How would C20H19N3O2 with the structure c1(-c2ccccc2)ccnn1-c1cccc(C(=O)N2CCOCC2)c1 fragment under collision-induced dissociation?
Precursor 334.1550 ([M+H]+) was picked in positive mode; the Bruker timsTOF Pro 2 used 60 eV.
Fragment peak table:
90.0340 33 C6H4N+
116.0499 45 C8H6N+
127.0549 33
139.0548 24
140.0517 22 C10H6N+
164.0628 31
165.0705 167
166.0660 484
177.0581 26
178.0655 30
190.0673 67
191.0737 183
193.0769 999
217.0767 86 C15H9N2+
218.0847 361 C15H10N2+
Collision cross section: 182.8
